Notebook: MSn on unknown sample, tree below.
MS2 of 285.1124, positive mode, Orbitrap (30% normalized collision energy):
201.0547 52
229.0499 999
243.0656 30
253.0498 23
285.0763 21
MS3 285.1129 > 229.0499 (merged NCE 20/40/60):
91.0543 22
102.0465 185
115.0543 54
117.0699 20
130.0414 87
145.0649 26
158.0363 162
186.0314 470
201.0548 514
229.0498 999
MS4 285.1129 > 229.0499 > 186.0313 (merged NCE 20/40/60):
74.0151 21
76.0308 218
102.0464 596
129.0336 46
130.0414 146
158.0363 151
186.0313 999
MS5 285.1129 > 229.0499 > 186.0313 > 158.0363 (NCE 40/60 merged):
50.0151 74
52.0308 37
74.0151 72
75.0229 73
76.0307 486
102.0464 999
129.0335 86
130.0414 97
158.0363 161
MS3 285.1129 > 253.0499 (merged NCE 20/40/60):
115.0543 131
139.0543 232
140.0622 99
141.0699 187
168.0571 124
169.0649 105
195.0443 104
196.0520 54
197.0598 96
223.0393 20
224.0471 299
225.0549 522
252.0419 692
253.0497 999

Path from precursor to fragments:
C17H17O4+ -(C4H8)-> C13H9O4+ -(C2H3O)-> C11H6O3+ -(CO)-> C10H6O2+
C17H17O4+ -(C2H8)-> C15H9O4+
- Selected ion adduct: [M+H]+
- Based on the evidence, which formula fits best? C17H16O4
- Molecular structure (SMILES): C(C=C(C)C)c1c2occc2c(OC)c2ccc(=O)oc12
- Assigned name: Swietenocoumarin B
- Source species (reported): Dorstenia gigas, Chloroxylon faho
